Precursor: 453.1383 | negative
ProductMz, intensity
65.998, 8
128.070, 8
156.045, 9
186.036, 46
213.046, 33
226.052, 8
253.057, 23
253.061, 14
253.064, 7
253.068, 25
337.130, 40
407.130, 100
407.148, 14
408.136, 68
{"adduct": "[M+HCOO]-", "formula": "C19H19F3N4O3", "smiles": "n1c(C(=O)NC2CCCC2C(N)=O)c(=O)cc(C)n1-c1ccccc1C(F)(F)F", "name": "N-(2-carbamoylcyclopentyl)-6-methyl-4-oxo-1-[2-(trifluoromethyl)phenyl]-1,4-dihydropyridazine-3-carboxamide", "instrument": "Bruker timsTOF Pro 2", "collision_energy": "20/40/60 eV combined", "ccs": "198.7"}
